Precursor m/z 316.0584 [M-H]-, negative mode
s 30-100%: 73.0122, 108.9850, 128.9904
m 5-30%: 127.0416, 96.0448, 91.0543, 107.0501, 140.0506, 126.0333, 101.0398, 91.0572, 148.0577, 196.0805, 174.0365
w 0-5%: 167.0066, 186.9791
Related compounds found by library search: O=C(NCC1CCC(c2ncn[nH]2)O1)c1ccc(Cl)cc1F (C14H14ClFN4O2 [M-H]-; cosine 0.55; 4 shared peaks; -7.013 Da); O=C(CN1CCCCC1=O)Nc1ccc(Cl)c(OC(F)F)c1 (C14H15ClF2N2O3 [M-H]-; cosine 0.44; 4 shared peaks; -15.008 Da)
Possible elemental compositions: C14H17ClFNO2S (+1.3 ppm), C20H9F2NO (+1.4 ppm), C10H15F4N3S2 (+4.2 ppm), C8H20N3O4PS2 (+7.5 ppm), C8H16ClN3O8 (+9.7 ppm); 66 CHNOPSFCl formulas within 10 ppm
MolecularFormula: C14H17ClFNO2S
Q: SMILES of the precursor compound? CC(CS(C)=O)C(=O)NC1CC1c1ccc(Cl)c(F)c1
Instrument: Bruker timsTOF Pro 2
Collision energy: 60 eV
Collision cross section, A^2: 174.7
